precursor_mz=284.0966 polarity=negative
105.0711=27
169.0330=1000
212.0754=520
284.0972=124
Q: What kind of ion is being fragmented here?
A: [M-H]-
Q: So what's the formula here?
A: C13H19NO4S
Q: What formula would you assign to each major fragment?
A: 212.0754 C10H14NO2S-; 169.0330 C8H9O2S-
Q: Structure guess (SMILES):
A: c1ccc(S(=O)(=O)N(CC)C(C)C(=O)O)c(CC)c1
Q: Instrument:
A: Bruker timsTOF Pro 2
Q: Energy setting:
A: stepped 20/40/60 eV
Q: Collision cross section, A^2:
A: 164.1
